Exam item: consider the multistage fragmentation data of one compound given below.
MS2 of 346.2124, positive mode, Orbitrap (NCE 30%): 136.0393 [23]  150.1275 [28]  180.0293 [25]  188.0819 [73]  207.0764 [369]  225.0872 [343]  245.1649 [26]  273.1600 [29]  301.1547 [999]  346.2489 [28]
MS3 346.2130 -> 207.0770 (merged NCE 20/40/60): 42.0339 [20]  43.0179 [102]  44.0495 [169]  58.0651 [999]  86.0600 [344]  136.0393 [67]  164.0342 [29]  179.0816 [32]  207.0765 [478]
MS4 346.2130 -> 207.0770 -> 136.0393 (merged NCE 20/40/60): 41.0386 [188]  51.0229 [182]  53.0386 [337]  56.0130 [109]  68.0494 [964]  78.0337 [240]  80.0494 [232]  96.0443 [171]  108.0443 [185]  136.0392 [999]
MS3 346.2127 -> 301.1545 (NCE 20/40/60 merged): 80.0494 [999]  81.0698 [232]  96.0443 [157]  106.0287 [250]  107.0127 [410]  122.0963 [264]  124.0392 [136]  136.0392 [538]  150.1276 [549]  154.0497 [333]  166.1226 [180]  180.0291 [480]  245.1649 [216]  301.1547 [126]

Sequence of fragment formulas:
C19H28N3O3+ -(C9H17N)-> C10H11N2O3+ -(C3H5NO)-> C7H6NO2+
C19H28N3O3+ -(C2H7N)-> C17H21N2O3+
adduct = [M+H]+
formula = C19H27N3O3
smiles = CN(C)C(=O)Cn1cccc(C(=O)N2CCCC(C3CCC3)C2)c1=O
